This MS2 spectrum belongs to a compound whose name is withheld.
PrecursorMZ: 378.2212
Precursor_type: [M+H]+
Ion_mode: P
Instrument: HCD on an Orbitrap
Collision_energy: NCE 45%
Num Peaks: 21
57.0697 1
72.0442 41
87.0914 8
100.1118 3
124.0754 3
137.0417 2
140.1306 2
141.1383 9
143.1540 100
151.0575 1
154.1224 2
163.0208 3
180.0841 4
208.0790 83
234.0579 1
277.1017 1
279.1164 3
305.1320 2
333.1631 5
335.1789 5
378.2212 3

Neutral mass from [M+H]+: 378.2212 - 1.0073 = 377.2139 Da.
Even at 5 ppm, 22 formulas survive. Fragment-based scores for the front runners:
C20H31N3O2S +0.6 ppm, 100%
C12H27N9O5 +1.1 ppm, 100%
C10H29F2N9O2S +1.7 ppm, 94%
C15H32ClN7S +2.9 ppm, 82%
C13H28FN9OS +4.7 ppm, 94%
Candidates C20H31N3O2S and C12H27N9O5 explain the spectrum equally; C20H31N3O2S is correct (+0.6 ppm, RDBE 7).
Annotated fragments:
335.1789 C18H27N2O2S+, loss of C2H5N
333.1631 C18H25N2O2S+, loss of dimethylamine or ethylamine (C2H7N)
208.0790 C11H14NOS+, loss of C9H18N2O
180.0841 C10H14NS+, loss of C10H18N2O2
163.0208 C9H7OS+, loss of C11H25N3O
143.1540 C8H19N2+, loss of C12H13NO2S
141.1383 C8H17N2+, loss of C12H15NO2S
87.0914 C4H11N2+, loss of C16H21NO2S
72.0442 C3H6NO+, loss of C17H26N2OS
Product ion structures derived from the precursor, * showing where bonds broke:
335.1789 *C(=O)c1cc2c(s1)CCC(C(=O)N1CCN(CC(C)C)CC1)C2
333.1631 *C(=O)c1cc2c(s1)CCC(C(=O)N1CCN(CC(C)C)CC1)C2
208.0790 *C1CCc2sc(C(=O)N(C)C)cc2C1
143.1540 *N1CCN(CC(C)C)CC1
Best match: N,N-DIMETHYL-5-[4-(2-METHYLPROPYL)PIPERAZINE-1-CARBONYL]-4,5,6,7-TETRAHYDRO-1-BENZOTHIOPHENE-2-CARBOXAMIDE (C20H31N3O2S), SMILES CC(C)CN1CCN(C(=O)C2CCc3sc(C(=O)N(C)C)cc3C2)CC1
